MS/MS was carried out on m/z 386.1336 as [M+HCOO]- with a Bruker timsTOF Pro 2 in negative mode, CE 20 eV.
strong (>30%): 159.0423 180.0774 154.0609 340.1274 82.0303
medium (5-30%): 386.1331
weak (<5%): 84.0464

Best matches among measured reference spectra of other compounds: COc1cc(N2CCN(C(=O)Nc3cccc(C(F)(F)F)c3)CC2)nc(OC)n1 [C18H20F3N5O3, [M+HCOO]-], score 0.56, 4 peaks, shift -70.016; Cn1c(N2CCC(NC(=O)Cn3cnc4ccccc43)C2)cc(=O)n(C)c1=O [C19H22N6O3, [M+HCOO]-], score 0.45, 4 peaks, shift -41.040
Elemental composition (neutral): C16H18F3N3O2
Elucidated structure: Cc1cc(CNC(=O)NC(C)Cc2ccc(C(F)(F)F)cc2)no1
